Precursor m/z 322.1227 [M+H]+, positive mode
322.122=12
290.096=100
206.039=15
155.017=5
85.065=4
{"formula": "C15H19N3O3S", "smiles": "COCc1ccsc1C(=O)Nc1cnn(CC2CCCO2)c1", "instrument": "Bruker timsTOF Pro 2", "collision_energy": "20 eV", "ccs": "178.4"}
